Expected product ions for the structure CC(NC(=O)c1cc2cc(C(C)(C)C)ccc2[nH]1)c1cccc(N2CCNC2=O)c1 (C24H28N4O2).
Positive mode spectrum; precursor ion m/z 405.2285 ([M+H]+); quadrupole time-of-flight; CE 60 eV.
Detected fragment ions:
MZ Height
91.0546 16
117.0599 22
118.0654 100
119.0728 30
130.0657 12
131.0729 20
132.0807 18
133.0889 25
144.0812 13
146.0968 29
189.1025 55
200.1079 6
CCS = 210.4
